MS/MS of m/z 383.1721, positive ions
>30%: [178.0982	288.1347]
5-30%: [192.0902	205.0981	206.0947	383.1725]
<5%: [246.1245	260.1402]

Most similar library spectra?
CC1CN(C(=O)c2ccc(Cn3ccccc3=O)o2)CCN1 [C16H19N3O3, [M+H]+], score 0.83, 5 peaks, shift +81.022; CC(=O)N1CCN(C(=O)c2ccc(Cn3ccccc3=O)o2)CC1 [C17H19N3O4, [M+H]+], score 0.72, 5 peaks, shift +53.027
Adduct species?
[M+H]+
Neutral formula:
C20H22N4O4
Product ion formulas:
288.1347 C15H18N3O3+; 205.0981 C11H13N2O2+; 192.0902 C10H12N2O2+; 178.0982 C9H12N3O+
Single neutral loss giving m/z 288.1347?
C5H5NO
Please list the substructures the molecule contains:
amide; tertiary amine; pyridine; piperazine; furan
What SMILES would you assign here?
Cc1cc(CN2CCN(C(=O)c3ccc(Cn4ccccc4=O)o3)CC2)on1
Instrument:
Bruker timsTOF Pro 2
Which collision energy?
20 eV
CCS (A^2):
184.3
